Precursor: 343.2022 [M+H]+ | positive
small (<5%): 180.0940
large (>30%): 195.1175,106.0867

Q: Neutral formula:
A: C20H26N2O3
Q: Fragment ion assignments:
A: 195.1175 C15H15+; 106.0867 C4H12NO2+
Q: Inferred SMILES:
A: c1ccc(C(NC(=O)NCC(O)COC)c2ccccc2C)c(C)c1
Q: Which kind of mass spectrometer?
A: Bruker timsTOF Pro 2
Q: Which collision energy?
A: 20 eV
Q: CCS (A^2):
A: 184.7
